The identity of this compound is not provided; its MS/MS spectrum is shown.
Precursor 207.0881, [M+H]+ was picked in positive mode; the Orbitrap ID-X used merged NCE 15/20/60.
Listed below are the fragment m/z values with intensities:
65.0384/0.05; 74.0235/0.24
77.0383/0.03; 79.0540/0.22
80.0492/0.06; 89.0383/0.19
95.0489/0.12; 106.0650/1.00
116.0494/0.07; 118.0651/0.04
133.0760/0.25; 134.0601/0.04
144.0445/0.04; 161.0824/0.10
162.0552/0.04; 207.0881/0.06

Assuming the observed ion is [M+H]+, M is 207.0881 - 1.0073 = 206.0808 Da.
3 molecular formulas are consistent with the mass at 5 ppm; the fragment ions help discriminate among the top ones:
C9H10N4O2 +2.2 ppm, 100%
C6H11FN4O3 -3.4 ppm, 85%
C9H18OS2 +4.4 ppm, 0%
Most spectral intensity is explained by C9H10N4O2; it sits at +2.2 ppm with RDBE 7.
Taking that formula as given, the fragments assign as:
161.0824 C8H9N4+, loss of formic acid (or H2O + CO) (CH2O2)
116.0494 C8H6N+, loss of CH5N3O2
89.0383 C7H5+, loss of C2H6N4O2
79.0540 C6H7+, loss of C3H4N4O2
74.0235 C2H4NO2+, loss of C7H7N3
Substructure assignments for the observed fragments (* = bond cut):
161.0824 *C(N)Cc1ccc(N=[N+]=[N-])cc1
116.0494 *c1ccc(CC(*)N)cc1
89.0383 *Cc1ccc(*)cc1
79.0540 *c1ccc(*)cc1
Name: 4-Azido-L-phenylalanine; Formula: C9H10N4O2; SMILES: c1(CC(N)C(=O)O)ccc(N=[N+]=[N-])cc1
